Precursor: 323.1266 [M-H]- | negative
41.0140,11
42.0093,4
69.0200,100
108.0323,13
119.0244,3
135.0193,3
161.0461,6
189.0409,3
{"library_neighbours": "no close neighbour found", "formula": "C16H16N6O2", "fragments": "119.0244 C6H3N2O-; 108.0323 C3H2N5-; 69.0200 CHN4-", "rdbe": "12", "smiles": "COc1ncccc1NC(=O)C(Cc1ccccc1)n1cnnn1", "instrument": "Orbitrap ID-X", "collision_energy": "60% (normalized)"}
